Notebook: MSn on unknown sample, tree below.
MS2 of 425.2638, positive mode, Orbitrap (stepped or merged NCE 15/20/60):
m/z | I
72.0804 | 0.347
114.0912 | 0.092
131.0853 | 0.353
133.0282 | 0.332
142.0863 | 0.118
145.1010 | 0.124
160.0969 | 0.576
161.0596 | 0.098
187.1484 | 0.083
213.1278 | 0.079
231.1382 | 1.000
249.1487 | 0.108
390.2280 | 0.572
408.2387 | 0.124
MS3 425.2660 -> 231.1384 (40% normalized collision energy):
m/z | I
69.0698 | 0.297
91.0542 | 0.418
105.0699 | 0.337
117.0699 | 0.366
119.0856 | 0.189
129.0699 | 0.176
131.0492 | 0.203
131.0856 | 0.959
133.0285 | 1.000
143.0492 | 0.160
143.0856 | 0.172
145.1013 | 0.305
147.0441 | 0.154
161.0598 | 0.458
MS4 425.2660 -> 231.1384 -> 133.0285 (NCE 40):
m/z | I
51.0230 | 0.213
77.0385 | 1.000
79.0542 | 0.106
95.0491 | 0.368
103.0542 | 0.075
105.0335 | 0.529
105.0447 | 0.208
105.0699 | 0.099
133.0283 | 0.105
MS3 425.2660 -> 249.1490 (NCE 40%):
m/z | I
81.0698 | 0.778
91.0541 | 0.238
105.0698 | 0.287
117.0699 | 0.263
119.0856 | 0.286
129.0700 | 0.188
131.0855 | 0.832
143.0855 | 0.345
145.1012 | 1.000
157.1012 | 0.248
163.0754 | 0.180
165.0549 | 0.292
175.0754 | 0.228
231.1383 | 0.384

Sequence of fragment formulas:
C22H37N2O6+ -(C7H18N2O4)-> C15H19O2+ -(C7H14)-> C8H5O2+
C22H37N2O6+ -(C7H16N2O3)-> C15H21O3+
ADDUCT: [M+NH4]+
FORMULA: C22H33NO6
SMILES: CC(=O)NC(C(=O)OC1CCC(C)(C)C2CC=C3C(=O)OCC3(O)C12C)C(C)C
NAME: Berkedrimane B
